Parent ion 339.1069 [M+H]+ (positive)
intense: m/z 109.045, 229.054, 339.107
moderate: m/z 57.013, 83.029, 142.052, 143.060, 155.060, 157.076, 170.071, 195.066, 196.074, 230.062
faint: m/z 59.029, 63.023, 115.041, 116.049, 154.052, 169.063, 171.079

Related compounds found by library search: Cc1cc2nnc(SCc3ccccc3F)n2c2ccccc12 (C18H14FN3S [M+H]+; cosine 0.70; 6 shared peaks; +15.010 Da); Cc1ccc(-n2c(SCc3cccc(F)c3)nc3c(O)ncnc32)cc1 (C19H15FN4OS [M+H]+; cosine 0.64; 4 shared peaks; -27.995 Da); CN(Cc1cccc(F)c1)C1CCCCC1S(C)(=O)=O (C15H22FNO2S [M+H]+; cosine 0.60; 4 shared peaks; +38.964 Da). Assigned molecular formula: C18H15FN4S. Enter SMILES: Cn1c(SCc2ccc(F)cc2)nnc1-c1c[nH]c2ccccc12. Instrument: Orbitrap ID-X, MSn scans merged into one pseudo-MS2. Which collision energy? stepped or merged NCE 20/40/45/60.
